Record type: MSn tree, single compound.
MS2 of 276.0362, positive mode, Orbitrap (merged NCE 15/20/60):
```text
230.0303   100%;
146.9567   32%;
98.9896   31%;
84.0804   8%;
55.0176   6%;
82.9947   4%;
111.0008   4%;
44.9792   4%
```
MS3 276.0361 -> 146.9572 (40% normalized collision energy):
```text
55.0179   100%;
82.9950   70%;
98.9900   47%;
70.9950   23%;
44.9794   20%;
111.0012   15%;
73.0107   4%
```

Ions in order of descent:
C10H14NO4S2+ -(C6H11NO2)-> C4H3O2S2+
Q: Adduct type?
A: [M+H]+
Q: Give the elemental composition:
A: C10H13NO4S2
Q: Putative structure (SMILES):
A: O=C(O)C1CCCCN1S(=O)(=O)c1cccs1
